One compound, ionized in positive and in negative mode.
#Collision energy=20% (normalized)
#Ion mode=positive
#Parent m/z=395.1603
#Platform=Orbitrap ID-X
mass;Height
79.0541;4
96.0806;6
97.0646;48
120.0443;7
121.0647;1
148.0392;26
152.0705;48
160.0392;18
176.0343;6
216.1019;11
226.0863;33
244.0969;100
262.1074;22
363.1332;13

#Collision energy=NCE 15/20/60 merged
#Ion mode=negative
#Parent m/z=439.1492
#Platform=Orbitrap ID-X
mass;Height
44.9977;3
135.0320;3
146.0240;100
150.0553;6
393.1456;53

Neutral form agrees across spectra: 394.1530 from 395.1603 as [M+H]+; 394.1510 from 439.1492 as [M+HCOO]-.
Determine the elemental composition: C22H22N2O5. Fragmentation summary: from the [M+H]+ precursor, 244.0969 C14H14NO3+, 226.0863 C14H12NO2+, 152.0705 C8H10NO2+, 148.0392 C8H6NO2+, 97.0646 C6H9O+. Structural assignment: COC(=O)c1ccc(NC(=O)CCCCCN2C(=O)c3ccccc3C2=O)cc1. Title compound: methyl 4-{[6-(1,3-dioxo-1,3-dihydro-2H-isoindol-2-yl)hexanoyl]amino}benzoate.
